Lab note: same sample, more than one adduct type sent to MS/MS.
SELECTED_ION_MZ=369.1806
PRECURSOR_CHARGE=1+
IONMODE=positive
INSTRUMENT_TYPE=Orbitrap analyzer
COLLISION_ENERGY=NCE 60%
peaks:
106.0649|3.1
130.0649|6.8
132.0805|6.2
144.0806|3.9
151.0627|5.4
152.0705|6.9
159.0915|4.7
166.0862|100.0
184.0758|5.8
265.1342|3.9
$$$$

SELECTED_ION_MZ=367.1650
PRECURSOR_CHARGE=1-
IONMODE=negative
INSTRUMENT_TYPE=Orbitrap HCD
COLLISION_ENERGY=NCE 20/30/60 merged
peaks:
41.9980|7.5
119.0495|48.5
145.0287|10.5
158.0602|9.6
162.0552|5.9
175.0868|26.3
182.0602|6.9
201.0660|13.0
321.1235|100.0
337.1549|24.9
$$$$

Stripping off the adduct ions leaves 368.1733 from 369.1806 as [M+H]+; 368.1723 from 367.1650 as [M-H]-.
Question: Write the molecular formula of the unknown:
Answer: C21H24N2O4
Question: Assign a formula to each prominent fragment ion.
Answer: from the [M+H]+ precursor, 184.0758 C12H10NO+; 166.0862 C9H12NO2+; 152.0705 C8H10NO2+; 132.0805 C9H10N+; 130.0649 C9H8N+
Question: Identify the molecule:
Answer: 19Z-16-epi-Voacarpine
Question: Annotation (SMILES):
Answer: CC=C1CN2C3Cc4c([nH]c5ccccc45)C2(O)CC1C3(CO)C(=O)OC
Question: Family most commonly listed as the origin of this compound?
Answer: Gelsemiaceae
